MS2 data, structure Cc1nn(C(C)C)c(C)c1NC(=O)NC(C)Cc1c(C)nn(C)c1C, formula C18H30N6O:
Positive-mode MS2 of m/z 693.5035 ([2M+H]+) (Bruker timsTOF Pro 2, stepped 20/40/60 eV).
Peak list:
strong (>30%): 151.123 347.256
medium (5-30%): 154.135 180.114
weak (<5%): 168.151 194.129
